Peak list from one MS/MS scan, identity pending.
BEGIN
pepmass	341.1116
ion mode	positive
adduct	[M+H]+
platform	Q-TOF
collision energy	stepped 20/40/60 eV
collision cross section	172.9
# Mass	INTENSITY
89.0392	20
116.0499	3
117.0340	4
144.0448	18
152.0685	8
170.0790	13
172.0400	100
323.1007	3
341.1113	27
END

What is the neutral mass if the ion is [M+H]+? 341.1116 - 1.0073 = 340.1043 Da.
Accurate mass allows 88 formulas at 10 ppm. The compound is C16H15F3N2O3 (+2.5 ppm, 9 rings plus double bonds).
Here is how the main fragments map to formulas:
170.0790 C6H11F3NO+, loss of C10H5NO2
152.0685 C6H9F3N+, loss of C10H7NO3
144.0448 C9H6NO+, loss of C7H10F3NO2
116.0499 C8H6N+, loss of C8H10F3NO3
89.0392 C4H6FO+, loss of C12H10F2N2O2
Candidate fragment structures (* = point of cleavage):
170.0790 *N1CCC(C(F)(F)F)C1CO
152.0685 *CC1C(C(F)(F)F)CCN1*
144.0448 *c1c[nH]c(=O)c2ccccc12
On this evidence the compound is 4-[2-(hydroxymethyl)-3-(trifluoromethyl)pyrrolidine-1-carbonyl]-1,2-dihydroisoquinolin-1-one (C16H15F3N2O3), SMILES c1ccc2c(=O)[nH]cc(C(=O)N3CCC(C(F)(F)F)C3CO)c2c1.
